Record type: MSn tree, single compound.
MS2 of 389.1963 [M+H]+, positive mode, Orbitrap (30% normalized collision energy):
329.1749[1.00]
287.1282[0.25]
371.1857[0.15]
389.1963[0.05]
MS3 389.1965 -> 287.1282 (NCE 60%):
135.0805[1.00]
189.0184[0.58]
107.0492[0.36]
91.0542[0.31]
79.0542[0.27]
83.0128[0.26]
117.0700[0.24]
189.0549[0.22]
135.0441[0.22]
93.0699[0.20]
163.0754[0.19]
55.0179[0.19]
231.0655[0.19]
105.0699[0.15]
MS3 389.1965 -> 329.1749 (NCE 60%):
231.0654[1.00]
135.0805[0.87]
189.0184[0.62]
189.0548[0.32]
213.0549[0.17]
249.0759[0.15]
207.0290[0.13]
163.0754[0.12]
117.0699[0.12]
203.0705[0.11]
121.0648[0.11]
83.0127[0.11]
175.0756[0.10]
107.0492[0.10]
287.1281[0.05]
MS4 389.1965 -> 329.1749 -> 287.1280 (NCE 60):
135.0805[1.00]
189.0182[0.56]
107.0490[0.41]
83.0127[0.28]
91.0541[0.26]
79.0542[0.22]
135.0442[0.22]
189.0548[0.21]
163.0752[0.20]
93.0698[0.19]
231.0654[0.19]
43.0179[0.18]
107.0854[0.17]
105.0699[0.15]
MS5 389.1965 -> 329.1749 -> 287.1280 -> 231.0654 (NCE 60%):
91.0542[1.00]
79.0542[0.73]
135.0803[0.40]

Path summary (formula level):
C22H29O6+ -(C5H10O2)-> C17H19O4+
C22H29O6+ -(C2H4O2)-> C20H25O4+ -(C3H6)-> C17H19O4+ -(C4H8)-> C13H11O4+
{"formula": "C22H28O6", "class": "1-benzopyrans", "smiles": "CCCC(CC(=O)O)c1c2c(c(O)c3c1OC(C)C(C)C3=O)C=CC(C)(C)O2", "name": "Isoapetalic acid"}
